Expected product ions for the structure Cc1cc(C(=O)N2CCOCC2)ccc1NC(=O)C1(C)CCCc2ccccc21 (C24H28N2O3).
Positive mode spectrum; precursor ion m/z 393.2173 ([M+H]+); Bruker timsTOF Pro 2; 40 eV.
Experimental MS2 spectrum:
m/z intensité
145.102 100
306.150 59
134.061 44
135.045 10
114.056 8
393.218 7
117.071 4
70.030 2
